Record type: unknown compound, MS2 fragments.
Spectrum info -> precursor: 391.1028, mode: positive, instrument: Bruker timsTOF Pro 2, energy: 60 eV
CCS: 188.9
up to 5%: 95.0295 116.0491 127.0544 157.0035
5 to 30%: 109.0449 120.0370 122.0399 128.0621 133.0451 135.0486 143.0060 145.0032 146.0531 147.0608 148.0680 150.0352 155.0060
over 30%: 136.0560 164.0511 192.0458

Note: [M+H]+ assumed; M = 391.1028 - 1.0073 = 390.0955 Da.
Taking C20H17ClF2N2O2 from the 179 candidates at 10 ppm (+2.2 ppm error, RDBE 12).
Interpreting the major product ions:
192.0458 C10H7FNO2+, loss of C10H11ClFN
164.0511 C9H7FNO+, loss of C11H11ClFNO
150.0352 C8H5FNO+, loss of C12H13ClFNO
147.0608 C10H8F+, loss of C10H10ClFN2O2
136.0560 C8H7FN+, loss of C12H11ClFNO2
Substructures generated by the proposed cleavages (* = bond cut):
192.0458 *C(=O)c1cc2c(cc1F)NC(=O)CC2
164.0511 *c1cc2c(cc1F)NC(=O)CC2
147.0608 *CC1(c2ccc(F)cc2*)CC1
Everything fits c1(C(=O)NCC2(c3ccc(F)cc3Cl)CC2)cc2c(cc1F)NC(=O)CC2, a C20H17ClF2N2O2 molecule.
